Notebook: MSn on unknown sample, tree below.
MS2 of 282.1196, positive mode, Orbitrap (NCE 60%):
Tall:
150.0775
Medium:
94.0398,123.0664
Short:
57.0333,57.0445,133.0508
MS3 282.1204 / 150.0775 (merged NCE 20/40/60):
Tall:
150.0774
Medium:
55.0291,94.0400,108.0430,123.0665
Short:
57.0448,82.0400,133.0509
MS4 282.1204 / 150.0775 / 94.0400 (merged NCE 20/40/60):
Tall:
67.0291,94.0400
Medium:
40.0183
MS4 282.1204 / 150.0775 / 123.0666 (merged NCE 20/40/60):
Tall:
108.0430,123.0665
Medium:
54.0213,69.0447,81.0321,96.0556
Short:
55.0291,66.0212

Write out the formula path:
C11H16N5O4+, minus C5H8O4 gives C6H8N5+, minus C2H4N2 gives C4H4N3+
C11H16N5O4+, minus C5H8O4 gives C6H8N5+, minus CHN gives C5H7N4+
Adduct	[M+H]+
Formula	C11H15N5O4
Class	Nucleosides, nucleotides, and analogues > Purine nucleosides
Smiles	CNc1ncnc2c1ncn2C1OC(CO)C(O)C1O
Name	N6-Methyladenosine
